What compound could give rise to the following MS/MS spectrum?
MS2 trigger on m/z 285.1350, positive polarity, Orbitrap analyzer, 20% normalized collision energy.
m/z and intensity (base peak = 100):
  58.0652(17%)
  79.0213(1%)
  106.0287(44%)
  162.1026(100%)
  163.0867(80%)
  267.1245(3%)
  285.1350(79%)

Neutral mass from [M+H]+: 285.1350 - 1.0073 = 284.1277 Da.
Taking C15H16N4O2 from the 12 candidates at 5 ppm (+1.4 ppm error, RDBE 10).
With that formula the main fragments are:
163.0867 C9H11N2O+, loss of C6H6N2O
162.1026 C9H12N3+, loss of C6H5NO2
106.0287 C6H4NO+, loss of C9H13N3O
58.0652 C3H8N+, loss of C12H9N3O2
The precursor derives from Nicaraven (C15H16N4O2), SMILES CC(CNC(=O)c1cccnc1)NC(=O)c1cccnc1.
